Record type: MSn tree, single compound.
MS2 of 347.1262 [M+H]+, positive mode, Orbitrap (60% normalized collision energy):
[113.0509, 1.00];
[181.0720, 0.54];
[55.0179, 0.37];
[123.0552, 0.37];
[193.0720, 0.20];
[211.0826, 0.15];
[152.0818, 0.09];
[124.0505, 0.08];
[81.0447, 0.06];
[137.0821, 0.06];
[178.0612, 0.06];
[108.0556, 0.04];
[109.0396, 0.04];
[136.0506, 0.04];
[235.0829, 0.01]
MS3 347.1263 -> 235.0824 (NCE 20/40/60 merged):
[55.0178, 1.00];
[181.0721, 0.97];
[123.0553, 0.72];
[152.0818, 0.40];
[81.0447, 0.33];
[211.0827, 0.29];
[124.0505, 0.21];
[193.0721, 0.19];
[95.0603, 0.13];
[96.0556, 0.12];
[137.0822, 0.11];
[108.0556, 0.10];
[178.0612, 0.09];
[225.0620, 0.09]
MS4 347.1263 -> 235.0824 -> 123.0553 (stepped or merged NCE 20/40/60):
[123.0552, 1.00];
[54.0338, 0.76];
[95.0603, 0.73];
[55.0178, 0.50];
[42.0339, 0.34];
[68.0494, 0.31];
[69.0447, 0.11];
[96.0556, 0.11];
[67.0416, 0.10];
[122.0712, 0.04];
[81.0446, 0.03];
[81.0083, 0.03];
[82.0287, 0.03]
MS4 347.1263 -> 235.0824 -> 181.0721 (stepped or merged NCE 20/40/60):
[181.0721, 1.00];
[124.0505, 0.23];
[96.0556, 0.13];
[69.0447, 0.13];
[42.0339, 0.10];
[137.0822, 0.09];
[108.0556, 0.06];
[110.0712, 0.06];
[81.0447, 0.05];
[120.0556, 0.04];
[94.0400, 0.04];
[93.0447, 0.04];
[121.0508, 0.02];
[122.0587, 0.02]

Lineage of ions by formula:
C15H16FN6O3+ -(C5H5FN2)-> C10H11N4O3+ -(C4H4N2O2)-> C6H7N2O+
C15H16FN6O3+ -(C5H5FN2)-> C10H11N4O3+ -(C3H2O)-> C7H9N4O2+
Q: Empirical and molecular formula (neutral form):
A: C15H15FN6O3
Q: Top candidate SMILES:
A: Cn1c(=O)c2c(ncn2CCC(=O)Nc2ccncc2F)n(C)c1=O
